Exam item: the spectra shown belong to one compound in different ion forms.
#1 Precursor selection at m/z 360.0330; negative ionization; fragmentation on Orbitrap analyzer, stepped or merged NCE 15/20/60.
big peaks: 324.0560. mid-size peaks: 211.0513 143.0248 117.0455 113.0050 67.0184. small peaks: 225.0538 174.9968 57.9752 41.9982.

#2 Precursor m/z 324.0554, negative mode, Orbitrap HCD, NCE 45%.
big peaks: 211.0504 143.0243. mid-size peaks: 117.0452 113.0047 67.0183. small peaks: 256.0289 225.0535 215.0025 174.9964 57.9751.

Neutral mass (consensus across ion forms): 325.0636 from 360.0330 as [M+Cl]-, 325.0627 from 324.0554 as [M-H]-
1. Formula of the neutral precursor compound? C15H11N5O2S
2. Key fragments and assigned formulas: from the [M-H]- precursor, 256.0289 C11H6N5OS-, 67.0183 C4H3O-
3. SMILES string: Cc1nnc2sc(-c3ccc(NC(=O)c4ccco4)cc3)nn12
